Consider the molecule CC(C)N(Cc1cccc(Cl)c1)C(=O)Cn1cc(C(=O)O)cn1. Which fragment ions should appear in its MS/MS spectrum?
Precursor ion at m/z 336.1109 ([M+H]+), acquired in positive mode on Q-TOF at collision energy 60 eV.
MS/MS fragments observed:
    Masse 89.0391 Int. 18 <C7H5+>
    Masse 90.0464 Int. 8 <C7H6+>
    Masse 99.0003 Int. 11
    Masse 125.0158 Int. 100 <C7H6Cl+>
Ion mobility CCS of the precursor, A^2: 177.7
